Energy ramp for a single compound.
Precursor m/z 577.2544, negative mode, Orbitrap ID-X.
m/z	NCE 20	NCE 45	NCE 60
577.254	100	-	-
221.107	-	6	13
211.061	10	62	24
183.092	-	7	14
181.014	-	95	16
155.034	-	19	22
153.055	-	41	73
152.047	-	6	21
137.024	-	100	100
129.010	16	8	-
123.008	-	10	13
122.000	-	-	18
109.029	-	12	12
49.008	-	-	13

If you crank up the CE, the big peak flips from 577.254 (C32H37N2O8-) to 137.024 (C7H5O3-).
Identify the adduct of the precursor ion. [M-H]-
Main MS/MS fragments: 221.107 C15H13N2-; 211.061 C10H11O5-; 183.092 C12H11N2-; 155.034 C7H7O4-; 153.055 C8H9O3-; 152.047 C8H8O3-; 137.024 C7H5O3-; 109.029 C6H5O2-
So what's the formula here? C32H38N2O8
Molecule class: Alkaloids and derivatives > Yohimbine alkaloids
Pathway/superclass/class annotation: Alkaloids > Tryptophan alkaloids > Yohimbine-like alkaloids
Assigned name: Deserpidine
Can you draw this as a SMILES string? O(C)c1cc(C(=O)OC2CC3CN4CCc5c([nH]c6ccccc56)C4CC3C(C(=O)OC)C2OC)cc(OC)c1OC
Reported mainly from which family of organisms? Apocynaceae
